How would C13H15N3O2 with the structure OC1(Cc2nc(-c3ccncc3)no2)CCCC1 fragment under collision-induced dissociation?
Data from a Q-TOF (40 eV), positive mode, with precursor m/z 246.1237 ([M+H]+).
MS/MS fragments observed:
79.043 | 12%
105.046 | 33%
106.053 | 17%
107.061 | 7%
117.045 | 15%
120.056 | 3%
121.040 | 100%
134.072 | 26%
161.059 | 5%
162.067 | 7%
228.114 | 5%
246.124 | 4%
CCS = 163.7
